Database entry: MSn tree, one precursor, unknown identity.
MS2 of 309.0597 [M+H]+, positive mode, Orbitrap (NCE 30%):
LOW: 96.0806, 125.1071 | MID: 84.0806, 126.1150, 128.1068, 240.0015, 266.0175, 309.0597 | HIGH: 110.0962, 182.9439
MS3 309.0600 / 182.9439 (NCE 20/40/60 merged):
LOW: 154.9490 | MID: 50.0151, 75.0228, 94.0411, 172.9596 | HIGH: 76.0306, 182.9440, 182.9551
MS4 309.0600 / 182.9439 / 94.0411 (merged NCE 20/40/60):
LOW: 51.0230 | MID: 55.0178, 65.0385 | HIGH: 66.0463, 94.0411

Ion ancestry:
C14H18BrN2O+, minus C7H14N2 gives C7H4BrO+
{"formula": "C14H17BrN2O", "smiles": "O=C(c1ccccc1Br)N1CC(N2CCCC2)C1"}
